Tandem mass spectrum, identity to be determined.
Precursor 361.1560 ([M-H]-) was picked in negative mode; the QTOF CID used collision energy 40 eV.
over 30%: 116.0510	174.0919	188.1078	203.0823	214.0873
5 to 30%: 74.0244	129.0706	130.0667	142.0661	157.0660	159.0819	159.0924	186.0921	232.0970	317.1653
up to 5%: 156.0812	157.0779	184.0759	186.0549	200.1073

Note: [M-H]- assumed; M = 361.1560 + 1.0073 = 362.1633 Da.
Got 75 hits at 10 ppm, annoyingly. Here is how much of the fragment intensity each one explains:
C22H22N2O3 +0.6 ppm, 100%
C9H21F3N8O4 -1.4 ppm, 100%
C12H20F2N8O3 +1.7 ppm, 100%
Fragment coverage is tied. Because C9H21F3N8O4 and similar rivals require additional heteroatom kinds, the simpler C22H22N2O3 is chosen (+0.6 ppm; RDBE 13).
So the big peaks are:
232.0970 C13H14NO3-, loss of C9H7N
214.0873 C13H12NO2-, loss of C9H9NO
203.0823 C11H11N2O2-, loss of C11H10O
188.1078 C12H14NO-, loss of C10H7NO2
186.0921 C12H12NO-, loss of C10H9NO2
174.0919 C11H12NO-, loss of C11H9NO2
142.0661 C10H8N-, loss of C12H13NO3
116.0510 C8H6N-, loss of C14H15NO3
74.0244 C2H4NO2-, loss of C20H17NO; glycinate
Record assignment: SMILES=O=C(NC(Cc1c[nH]c2ccccc12)C(=O)O)C1CCc2ccccc2C1; formula=C22H22N2O3
